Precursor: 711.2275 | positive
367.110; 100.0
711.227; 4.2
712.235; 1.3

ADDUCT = [2M+Na]+
FORMULA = C18H20N2O3S
INSTRUMENT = Bruker timsTOF Pro 2
COLLISION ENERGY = 20 eV
CCS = 270.0
